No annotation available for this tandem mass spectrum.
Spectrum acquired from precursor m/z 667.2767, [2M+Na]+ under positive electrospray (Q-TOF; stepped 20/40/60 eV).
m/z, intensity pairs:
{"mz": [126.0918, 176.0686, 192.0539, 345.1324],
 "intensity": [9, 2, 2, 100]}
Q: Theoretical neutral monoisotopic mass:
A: 322.1430
Q: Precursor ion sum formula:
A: C36H36N8NaO4+
Q: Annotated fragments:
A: 345.1324 C18H18N4NaO2+; 126.0918 C7H12NO+
Q: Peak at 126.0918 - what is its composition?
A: C7H12NO+
Q: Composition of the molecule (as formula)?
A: C18H18N4O2
Q: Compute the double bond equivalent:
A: 12
Q: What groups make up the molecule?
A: lactam, benzene ring, pyridine
Q: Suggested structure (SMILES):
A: CCC(c1nc(-c2nccc3ccccc23)no1)N1CCCC1=O
